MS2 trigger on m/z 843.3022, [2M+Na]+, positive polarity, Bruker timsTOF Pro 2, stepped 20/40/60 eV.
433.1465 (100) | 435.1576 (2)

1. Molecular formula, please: C19H21F3N4O3
